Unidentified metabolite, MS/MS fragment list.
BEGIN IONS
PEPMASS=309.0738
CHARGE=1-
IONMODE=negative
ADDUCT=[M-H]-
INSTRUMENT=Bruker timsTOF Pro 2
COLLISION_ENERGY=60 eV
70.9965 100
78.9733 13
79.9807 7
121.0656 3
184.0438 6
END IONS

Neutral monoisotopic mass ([M-H]-): 309.0738 + 1.0073 = 310.0811 Da
Accurate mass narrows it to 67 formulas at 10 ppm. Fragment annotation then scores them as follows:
C14H18N2O2S2 +0.3 ppm, 100%
C10H14F3N4O2P +1.4 ppm, 100%
C11H19FN2O3S2 -3.3 ppm, 100%
C11H16F2N2O4S +3.8 ppm, 100%
Equal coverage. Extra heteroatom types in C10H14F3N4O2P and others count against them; C14H18N2O2S2 stands (+0.3 ppm, RDBE 7).
Diagnostic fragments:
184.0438 C8H10NO2S-, loss of C6H7NS
79.9807 H2NO2S-, loss of C14H15NS
78.9733 HNO2S-, loss of C14H16NS
Answer: N-[(2,4-dimethyl-1,3-thiazol-5-yl)methyl]-2,5-dimethylbenzene-1-sulfonamide; C14H18N2O2S2; Cc1ccc(C)c(S(=O)(=O)NCc2sc(C)nc2C)c1
